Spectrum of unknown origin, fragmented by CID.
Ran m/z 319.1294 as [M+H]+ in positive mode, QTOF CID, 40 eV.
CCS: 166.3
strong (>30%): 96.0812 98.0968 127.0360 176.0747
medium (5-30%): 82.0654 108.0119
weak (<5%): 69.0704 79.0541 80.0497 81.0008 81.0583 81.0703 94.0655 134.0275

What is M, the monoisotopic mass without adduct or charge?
318.1214
Suggest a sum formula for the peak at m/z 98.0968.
C6H12N+
Which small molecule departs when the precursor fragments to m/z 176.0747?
C7H7F2N
What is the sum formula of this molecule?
C14H20F2N2O2S
Key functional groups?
secondary amine; sulfonamide; benzene ring; piperidine; aryl fluoride
Candidate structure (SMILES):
CC1CN(S(C)(=O)=O)CCC1NCc1cccc(F)c1F
